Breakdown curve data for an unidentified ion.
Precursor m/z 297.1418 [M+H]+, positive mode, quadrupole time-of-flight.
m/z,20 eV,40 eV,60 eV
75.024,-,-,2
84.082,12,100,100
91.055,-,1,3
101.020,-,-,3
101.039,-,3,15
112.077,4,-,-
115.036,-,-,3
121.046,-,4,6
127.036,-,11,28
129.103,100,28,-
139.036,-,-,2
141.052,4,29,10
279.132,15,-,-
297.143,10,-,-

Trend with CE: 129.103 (C6H13N2O+) dominant early, 84.082 (C5H10N+) dominant late.
1. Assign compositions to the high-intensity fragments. 279.132 C15H17F2N2O+, 141.052 C8H7F2+, 129.103 C6H13N2O+, 127.036 C7H5F2+, 84.082 C5H10N+
2. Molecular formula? C15H18F2N2O2
3. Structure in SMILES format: O=C(CCc1ccc(F)c(F)c1)NC1CCCCNC1=O
